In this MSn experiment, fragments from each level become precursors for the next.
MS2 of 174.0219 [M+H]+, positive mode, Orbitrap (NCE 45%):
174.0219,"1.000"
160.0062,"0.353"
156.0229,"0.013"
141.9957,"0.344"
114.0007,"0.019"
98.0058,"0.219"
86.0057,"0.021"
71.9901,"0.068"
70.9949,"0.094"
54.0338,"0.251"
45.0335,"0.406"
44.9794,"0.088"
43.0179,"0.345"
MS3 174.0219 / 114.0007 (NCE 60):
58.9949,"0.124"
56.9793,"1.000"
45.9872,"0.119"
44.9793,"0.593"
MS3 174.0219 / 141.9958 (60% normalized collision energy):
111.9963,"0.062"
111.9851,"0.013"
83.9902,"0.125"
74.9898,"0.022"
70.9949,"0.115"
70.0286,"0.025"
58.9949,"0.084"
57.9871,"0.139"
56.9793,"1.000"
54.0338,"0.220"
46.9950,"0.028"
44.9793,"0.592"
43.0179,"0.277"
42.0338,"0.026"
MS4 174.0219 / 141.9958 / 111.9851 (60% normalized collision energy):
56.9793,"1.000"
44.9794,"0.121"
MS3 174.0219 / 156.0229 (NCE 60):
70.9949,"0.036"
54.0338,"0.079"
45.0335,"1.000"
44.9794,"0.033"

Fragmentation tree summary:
C6H8NO3S+, minus C2H4O2 gives C4H4NOS+
C6H8NO3S+, minus CH4O gives C5H4NO2S+, minus CH2O gives C4H2NOS+
Formula: C6H7NO3S
Smiles: COCc1nc(C(=O)O)cs1
